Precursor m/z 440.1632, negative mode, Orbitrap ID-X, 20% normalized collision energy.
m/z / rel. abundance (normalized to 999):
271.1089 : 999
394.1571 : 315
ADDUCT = [M+HCOO]-
FORMULA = C22H22FN3O3
SMILES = O=C(Nc1ccc(CN2CCCC2=O)cc1)C1CC(=O)N(c2ccccc2F)C1
